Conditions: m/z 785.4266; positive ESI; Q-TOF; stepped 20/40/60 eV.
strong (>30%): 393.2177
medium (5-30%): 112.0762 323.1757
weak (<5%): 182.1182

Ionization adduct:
[2M+H]+
Neutral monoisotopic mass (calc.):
392.2100
Molecular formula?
C24H28N2O3
Fragmentation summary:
393.2177 C24H29N2O3+; 323.1757 C20H23N2O2+; 112.0762 C6H10NO+
Compound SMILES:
C1Cc2cc(-c3cccc(NC(=O)C4CCN(C(=O)C(C)C)CC4)c3)ccc2O1
Q: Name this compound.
N-[3-(2,3-dihydro-1-benzofuran-5-yl)phenyl]-1-(2-methylpropanoyl)piperidine-4-carboxamide
